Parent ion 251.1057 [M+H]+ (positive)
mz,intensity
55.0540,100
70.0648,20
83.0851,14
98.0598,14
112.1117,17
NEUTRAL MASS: 250.0987
FORMULA: C9H18N2O4S
PRECURSOR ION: C9H19N2O4S+
INSTRUMENT: Orbitrap ID-X
COLLISION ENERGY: 60% (normalized)
